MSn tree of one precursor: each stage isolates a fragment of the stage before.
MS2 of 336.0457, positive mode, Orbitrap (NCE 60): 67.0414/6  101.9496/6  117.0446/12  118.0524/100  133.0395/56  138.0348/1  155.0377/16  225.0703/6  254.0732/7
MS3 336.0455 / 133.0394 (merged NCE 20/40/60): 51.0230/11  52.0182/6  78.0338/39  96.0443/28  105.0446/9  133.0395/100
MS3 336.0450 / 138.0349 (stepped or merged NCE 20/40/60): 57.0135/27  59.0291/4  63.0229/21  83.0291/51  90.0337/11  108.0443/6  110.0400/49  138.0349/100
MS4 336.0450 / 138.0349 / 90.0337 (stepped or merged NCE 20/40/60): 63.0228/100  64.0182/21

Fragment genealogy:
C14H11FN3O4S+, minus C7H6N2O3S gives C7H5FNO+, minus CHFO gives C6H4N+
Question: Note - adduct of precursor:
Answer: [M+H]+
Question: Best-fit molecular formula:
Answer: C14H10FN3O4S
Question: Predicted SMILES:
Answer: O=C(O)c1cc(F)ccc1NS(=O)(=O)c1c[nH]c2ncccc12
